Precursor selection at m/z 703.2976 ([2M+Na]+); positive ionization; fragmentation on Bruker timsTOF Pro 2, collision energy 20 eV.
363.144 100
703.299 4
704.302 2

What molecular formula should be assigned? C18H20N4O3
